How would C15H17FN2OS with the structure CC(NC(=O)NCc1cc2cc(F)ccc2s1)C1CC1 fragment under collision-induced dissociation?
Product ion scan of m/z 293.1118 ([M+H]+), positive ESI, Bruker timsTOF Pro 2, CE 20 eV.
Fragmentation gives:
peaks = [(165.0176,100,"C9H6FS+"),(293.1122,58,"C15H18FN2OS+"),(86.0963,15,"C5H12N+"),(167.0142,6),(73.0398,2,"C2H5N2O+"),(225.0500,2,"C10H10FN2OS+")]
Ion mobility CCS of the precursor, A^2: 166.8
